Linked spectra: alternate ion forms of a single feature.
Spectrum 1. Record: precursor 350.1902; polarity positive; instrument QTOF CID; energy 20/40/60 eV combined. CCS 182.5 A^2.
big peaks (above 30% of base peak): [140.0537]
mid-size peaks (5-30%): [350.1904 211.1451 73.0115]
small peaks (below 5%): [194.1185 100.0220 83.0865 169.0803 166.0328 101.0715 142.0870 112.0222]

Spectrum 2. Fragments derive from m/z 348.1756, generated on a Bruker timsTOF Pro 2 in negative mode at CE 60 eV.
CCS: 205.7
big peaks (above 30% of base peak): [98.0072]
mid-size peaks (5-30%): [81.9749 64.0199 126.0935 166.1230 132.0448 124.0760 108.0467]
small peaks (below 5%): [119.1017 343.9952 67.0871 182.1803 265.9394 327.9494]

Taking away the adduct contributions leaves 349.1829 from 350.1902 as [M+H]+, 349.1829 from 348.1756 as [M-H]-.
{"formula": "C18H27N3O2S", "fragments": "from the [M-H]- precursor, 166.1230 C10H16NO-; 126.0935 C7H12NO-; 98.0072 C4H4NS-; 81.9749 C3NS-; 64.0199 C4H2N-", "smiles": "Cc1cnc(C(C)(C)NC(=O)C2CN(C(=O)C3CCCCC3)C2)s1", "name": "1-cyclohexanecarbonyl-N-[2-(5-methyl-1,3-thiazol-2-yl)propan-2-yl]azetidine-3-carboxamide"}
